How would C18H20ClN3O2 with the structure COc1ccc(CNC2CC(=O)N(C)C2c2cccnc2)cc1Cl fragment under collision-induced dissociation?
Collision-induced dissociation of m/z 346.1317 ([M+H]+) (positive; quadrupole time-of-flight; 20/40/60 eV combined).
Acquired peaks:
77.0387 138 C6H5+
80.0493 40 C5H6N+
92.0497 22 C6H6N+
94.0656 143 C6H8N+
96.0448 38 C5H6NO+
105.0339 106 C7H5O+
123.0920 117 C7H11N2+
155.0263 999 C8H8ClO+
175.0875 23
177.1022 22 C10H13N2O+
224.0469 30 C11H11ClNO2+
265.0738 52 C13H14ClN2O2+
346.1322 470 C18H21ClN3O2+
